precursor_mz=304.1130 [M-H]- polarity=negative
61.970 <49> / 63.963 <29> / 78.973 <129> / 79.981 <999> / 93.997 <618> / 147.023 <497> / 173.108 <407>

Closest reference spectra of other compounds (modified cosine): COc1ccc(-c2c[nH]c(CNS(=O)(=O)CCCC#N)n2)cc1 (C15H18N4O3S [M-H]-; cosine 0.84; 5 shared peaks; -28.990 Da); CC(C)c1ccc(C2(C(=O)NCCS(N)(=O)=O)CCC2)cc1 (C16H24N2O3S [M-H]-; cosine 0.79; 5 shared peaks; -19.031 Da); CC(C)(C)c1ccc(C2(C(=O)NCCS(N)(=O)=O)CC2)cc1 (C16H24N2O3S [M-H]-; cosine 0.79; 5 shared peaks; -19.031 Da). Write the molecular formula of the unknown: C15H19N3O2S. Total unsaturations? 8. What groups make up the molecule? nitrile, sulfonamide, benzene ring, indole. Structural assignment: Cc1cccc2c(CCNS(=O)(=O)CCCC#N)c[nH]c12. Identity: 3-cyano-N-[2-(7-methyl-1H-indol-3-yl)ethyl]propane-1-sulfonamide. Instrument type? Bruker timsTOF Pro 2. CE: 40 eV. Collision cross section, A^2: 162.7.
